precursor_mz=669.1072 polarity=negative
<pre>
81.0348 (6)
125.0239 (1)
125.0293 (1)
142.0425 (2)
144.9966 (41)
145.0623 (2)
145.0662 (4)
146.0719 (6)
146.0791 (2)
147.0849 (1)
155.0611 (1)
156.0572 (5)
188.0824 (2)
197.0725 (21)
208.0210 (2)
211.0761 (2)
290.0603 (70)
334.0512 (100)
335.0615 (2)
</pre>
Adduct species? [2M-H]-
What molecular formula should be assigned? C14H13N3O5S
Fragment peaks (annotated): 290.0603 C13H12N3O3S-; 146.0719 C8H8N3-; 144.9966 C5H5O3S-
Structure, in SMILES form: CNc1ccc(C#N)cc1NS(=O)(=O)c1cc(C(=O)O)oc1C
What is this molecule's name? 4-{[5-cyano-2-(methylamino)phenyl]sulfamoyl}-5-methylfuran-2-carboxylic acid
Which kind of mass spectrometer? Bruker timsTOF Pro 2
Energy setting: 20/40/60 eV combined
CCS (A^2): 244.8
